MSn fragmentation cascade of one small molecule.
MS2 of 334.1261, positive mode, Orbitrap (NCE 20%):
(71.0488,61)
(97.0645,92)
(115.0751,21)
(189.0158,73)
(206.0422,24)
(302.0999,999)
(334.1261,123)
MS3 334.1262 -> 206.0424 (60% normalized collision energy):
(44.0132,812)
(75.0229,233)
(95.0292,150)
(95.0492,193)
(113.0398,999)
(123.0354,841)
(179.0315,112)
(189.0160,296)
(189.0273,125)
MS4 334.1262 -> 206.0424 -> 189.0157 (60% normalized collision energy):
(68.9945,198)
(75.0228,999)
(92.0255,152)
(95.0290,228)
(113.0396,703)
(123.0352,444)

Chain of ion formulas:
C15H19F3NO4+ -(C7H12O2)-> C8H7F3NO2+ -(H3N)-> C8H4F3O2+
Adduct	[M+H]+
Formula	C15H18F3NO4
Smiles	COCC(NC(=O)c1ccc(OC(F)(F)F)cc1)C1CCCO1
